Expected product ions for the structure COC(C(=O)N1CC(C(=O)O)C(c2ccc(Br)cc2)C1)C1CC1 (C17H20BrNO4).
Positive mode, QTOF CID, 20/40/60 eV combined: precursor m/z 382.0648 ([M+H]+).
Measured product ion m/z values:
**minor [up to 5%]** 234.9752 [C11H8BrO+] 144.0575 [C10H8O+]
**moderate [5 to 30%]** 249.9865 [C11H9BrNO+] 295.9918 [C12H11BrNO3+] 382.0658 [C17H21BrNO4+] 168.9652 [C7H6Br+]
**major [over 30%]** 350.0392 [C16H17BrNO3+] 128.0625 [C10H8+]
CCS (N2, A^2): 181.6
